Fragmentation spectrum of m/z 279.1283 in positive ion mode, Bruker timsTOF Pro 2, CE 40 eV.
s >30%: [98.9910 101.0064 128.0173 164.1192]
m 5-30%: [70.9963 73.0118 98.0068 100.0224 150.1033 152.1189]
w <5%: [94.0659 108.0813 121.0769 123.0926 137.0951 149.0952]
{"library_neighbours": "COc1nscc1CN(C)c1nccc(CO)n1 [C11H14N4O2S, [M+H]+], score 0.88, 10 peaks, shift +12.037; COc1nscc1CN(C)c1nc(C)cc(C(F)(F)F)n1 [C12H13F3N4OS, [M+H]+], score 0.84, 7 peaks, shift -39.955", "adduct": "[M+H]+", "candidate_formulas": "C11H23N2O2PS (-2.7 ppm), C13H18N4OS (+3.2 ppm), C12H20ClFN2O2 (+4.6 ppm), C15H16F2N2O (-7.4 ppm), C15H19ClN2O (+8.7 ppm); 22 CHNOPSFCl formulas within 10 ppm", "formula": "C13H18N4OS", "smiles": "Cc1cc(CC)nc(N(C)Cc2csnc2OC)n1"}
